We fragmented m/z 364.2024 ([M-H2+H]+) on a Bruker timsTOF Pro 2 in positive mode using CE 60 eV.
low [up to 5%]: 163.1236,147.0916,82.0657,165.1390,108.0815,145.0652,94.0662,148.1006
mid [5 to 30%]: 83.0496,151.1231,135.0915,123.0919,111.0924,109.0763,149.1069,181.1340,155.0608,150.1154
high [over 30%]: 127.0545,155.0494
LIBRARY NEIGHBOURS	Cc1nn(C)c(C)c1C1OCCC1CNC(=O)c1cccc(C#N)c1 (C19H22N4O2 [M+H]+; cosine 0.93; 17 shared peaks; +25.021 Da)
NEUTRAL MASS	365.2103
CANDIDATE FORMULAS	C22H27N3O2 (+1.2 ppm), C19H28FN3O3 (-1.9 ppm), C17H33FNO4P (-6.4 ppm); 35 CHNOPSFCl formulas within 10 ppm
FORMULA	C22H27N3O2
SMILES	Cc1nn(C)c(C)c1C1OCCC1CNC(=O)c1ccc2c(c1)CCC=C2
NAME	rac-N-{[(2R,3S)-2-(1,3,5-trimethyl-1H-pyrazol-4-yl)oxolan-3-yl]methyl}-7,8-dihydronaphthalene-2-carboxamide
